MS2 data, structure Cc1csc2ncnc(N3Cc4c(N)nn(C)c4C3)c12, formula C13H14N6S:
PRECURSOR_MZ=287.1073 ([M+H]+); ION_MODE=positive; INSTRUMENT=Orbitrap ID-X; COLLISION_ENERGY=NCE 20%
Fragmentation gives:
strong (>30%): 122.0712 287.1076
medium (5-30%): 110.0712 166.0434
weak (<5%): 112.0868
